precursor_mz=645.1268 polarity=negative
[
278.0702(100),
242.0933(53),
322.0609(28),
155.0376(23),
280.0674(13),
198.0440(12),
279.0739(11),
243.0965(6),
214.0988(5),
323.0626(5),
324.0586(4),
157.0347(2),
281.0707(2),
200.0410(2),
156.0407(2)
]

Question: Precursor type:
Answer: [2M-H]-
Question: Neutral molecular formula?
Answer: C14H14ClN3O4
Question: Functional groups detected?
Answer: carboxylic acid, amide, furan, pyrimidine, aryl chloride
Question: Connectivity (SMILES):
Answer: CC(C)c1ncc(Cl)c(C(=O)NCc2ccc(C(=O)O)o2)n1
Question: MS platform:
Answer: Bruker timsTOF Pro 2
Question: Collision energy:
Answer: 40 eV
Question: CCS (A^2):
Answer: 243.0
